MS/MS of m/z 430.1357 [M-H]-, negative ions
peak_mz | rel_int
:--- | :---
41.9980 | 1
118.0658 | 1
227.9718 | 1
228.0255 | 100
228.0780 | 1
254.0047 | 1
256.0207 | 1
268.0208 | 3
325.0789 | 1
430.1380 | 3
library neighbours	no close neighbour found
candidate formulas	C20H19F6N3O (-0.6 ppm), C18H27FN3O4PS (-3.3 ppm), C12H26F5N5O2S2 (-4.2 ppm); 95 CHNOPSFCl formulas within 5 ppm
formula	C20H19F6N3O
smiles	N1(c2ccccc2)CCN(CC(=O)Nc2cc(C(F)(F)F)cc(C(F)(F)F)c2)CC1
instrument	Orbitrap ID-X
collision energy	60% (normalized)
